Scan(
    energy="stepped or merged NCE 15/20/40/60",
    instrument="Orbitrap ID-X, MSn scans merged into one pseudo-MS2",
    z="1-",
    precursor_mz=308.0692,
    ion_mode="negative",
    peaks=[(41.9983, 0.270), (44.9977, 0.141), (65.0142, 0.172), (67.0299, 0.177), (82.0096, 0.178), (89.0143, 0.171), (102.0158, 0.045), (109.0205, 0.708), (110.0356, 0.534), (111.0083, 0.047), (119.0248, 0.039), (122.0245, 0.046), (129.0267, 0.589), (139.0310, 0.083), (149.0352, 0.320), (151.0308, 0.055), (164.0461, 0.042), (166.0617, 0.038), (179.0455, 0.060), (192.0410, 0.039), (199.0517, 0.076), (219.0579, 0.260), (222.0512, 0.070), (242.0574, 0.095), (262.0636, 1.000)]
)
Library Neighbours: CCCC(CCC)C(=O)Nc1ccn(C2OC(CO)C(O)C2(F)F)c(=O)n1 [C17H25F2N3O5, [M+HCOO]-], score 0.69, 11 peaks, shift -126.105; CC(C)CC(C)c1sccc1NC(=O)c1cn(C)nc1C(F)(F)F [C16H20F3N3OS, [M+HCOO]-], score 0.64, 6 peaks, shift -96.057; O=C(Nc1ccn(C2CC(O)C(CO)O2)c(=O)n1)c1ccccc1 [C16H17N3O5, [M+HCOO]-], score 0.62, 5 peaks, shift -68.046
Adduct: [M+HCOO]-
Neutral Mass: 263.0718
Formula: C9H11F2N3O4
Fragments: 262.0636 C9H10F2N3O4-; 129.0267 C5H3F2N2-; 110.0356 C4H4N3O-
Neutral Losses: CH2O2 (formic acid from the adduct) to 262.0636
Class: Nucleosides, nucleotides, and analogues > Pyrimidine nucleosides > Pyrimidine 2-deoxyribonucleosides
Name: gemcitabine
Smiles: Nc1ccn(C2OC(CO)C(O)C2(F)F)c(=O)n1
Main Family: Trichocomaceae
